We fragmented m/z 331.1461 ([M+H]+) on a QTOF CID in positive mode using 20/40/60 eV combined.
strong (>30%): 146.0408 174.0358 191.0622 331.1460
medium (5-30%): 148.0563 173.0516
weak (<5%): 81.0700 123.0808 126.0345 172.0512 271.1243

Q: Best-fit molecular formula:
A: C18H19FN2O3
Q: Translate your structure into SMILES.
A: c1cc(C(=O)NC2(CC(=O)O)CCCCC2)c2cnccc2c1F
